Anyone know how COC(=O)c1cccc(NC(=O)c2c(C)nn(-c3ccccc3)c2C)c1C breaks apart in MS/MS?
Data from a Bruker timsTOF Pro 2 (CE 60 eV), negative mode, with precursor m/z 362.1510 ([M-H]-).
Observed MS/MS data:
95.062:100 C5H7N2-
105.057:5
105.059:5 C7H7N-
130.066:27
154.053:9 C10H6N2-
169.077:7 C11H9N2-
171.090:12
Collision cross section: 197.8
